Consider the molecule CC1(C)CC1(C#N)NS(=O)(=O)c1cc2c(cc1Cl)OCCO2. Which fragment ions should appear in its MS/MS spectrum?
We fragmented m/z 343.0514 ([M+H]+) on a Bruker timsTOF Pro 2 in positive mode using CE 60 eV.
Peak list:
+++, over 30% | 112.979 [C5H2ClO+],140.974 [C6H2ClO2+]
++, 5 to 30% | 92.050 [C6H6N+],95.062,109.077 [C6H9N2+],140.001,157.006 [C7H6ClO2+],169.010
